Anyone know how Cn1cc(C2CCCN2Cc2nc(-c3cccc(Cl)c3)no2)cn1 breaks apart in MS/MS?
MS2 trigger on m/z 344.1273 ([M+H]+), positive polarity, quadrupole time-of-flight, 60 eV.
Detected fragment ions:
s above 30% of base peak: [95.061 [C5H7N2+] / 135.092 [C8H11N2+]]
m 5-30%: [94.065 [C6H8N+] / 108.081 [C7H10N+] / 133.076 [C8H9N2+] / 93.058 [C6H7N+] / 120.068 [C7H8N2+] / 77.039 [C6H5+] / 119.061 [C7H7N2+] / 111.000 [C6H4Cl+]]
w below 5%: [91.054 / 80.049 [C5H6N+] / 92.050 [C6H6N+] / 106.065 [C7H8N+]]
